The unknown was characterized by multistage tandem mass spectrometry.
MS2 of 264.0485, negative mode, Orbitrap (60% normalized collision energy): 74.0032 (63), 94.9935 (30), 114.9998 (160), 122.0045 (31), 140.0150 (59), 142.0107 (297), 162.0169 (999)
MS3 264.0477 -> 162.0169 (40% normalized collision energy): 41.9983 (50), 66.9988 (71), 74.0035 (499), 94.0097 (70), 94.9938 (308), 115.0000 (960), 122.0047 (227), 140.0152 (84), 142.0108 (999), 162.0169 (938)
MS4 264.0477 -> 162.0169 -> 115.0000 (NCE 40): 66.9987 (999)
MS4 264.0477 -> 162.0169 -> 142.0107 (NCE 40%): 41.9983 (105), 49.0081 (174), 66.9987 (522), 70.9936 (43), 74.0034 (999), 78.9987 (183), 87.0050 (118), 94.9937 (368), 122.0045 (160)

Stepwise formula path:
C10H9F3NO4- -(C4H6O3)-> C6H3F3NO- -(CH2FN)-> C5HF2O-
C10H9F3NO4- -(C4H6O3)-> C6H3F3NO- -(FH)-> C6H2F2NO-
Which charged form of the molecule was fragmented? [M-H]-. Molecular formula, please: C10H10F3NO4. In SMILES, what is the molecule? CC(O)(Cn1cc(C(F)(F)F)ccc1=O)C(=O)O.
